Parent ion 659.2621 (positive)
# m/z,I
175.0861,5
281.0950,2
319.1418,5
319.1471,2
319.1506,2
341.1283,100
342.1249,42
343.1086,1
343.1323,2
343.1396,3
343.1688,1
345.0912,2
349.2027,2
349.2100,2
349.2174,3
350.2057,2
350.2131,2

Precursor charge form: [2M+Na]+. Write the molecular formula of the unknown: C20H18N2O2. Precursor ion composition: C40H36N4NaO4+. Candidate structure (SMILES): O=C(NCCc1cccnc1)c1ccc(Oc2ccccc2)cc1. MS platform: Bruker timsTOF Pro 2. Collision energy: stepped 20/40/60 eV. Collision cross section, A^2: 255.5.
